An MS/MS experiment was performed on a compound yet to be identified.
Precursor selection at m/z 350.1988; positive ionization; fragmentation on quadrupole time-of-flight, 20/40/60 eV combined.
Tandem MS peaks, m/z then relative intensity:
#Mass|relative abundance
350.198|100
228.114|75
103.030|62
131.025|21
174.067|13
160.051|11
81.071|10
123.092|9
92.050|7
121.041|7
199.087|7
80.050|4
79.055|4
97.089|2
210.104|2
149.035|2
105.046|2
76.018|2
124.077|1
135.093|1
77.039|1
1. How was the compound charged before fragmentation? [M+H]+
2. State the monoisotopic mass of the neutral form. 349.1903
3. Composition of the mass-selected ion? C20H24N5O+
4. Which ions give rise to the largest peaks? 228.114 C13H14N3O+; 174.067 C9H8N3O+; 160.051 C8H6N3O+; 131.025 C7H3N2O+; 123.092 C7H11N2+; 103.030 C6H3N2+; 92.050 C6H6N+; 81.071 C6H9+
5. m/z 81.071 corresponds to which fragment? C6H9+
6. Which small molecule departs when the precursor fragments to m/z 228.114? C7H10N2
7. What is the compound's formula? C20H23N5O
8. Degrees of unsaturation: 12
9. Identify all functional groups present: amide, tertiary amine, nitrile, pyridine
10. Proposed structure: CN(Cc1ccccn1)C1CCCN(C(=O)c2ccc(C#N)cn2)CC1
